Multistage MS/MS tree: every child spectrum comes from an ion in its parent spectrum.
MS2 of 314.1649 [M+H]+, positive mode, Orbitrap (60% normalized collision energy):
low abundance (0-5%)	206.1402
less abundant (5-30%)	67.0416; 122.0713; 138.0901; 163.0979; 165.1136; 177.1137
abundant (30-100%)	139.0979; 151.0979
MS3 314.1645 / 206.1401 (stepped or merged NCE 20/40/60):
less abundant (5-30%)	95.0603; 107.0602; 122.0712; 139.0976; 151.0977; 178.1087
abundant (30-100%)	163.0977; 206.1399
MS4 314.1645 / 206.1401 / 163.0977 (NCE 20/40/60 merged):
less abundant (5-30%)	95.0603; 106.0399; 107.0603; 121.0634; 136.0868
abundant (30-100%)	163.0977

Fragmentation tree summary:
C13H24N5O2S+, minus C3H8O2S gives C10H16N5+, minus C2H5N gives C8H11N4+
What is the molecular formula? C13H23N5O2S. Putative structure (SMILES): CCCS(=O)(=O)N1CCN(c2cc(N(C)C)cnn2)CC1.
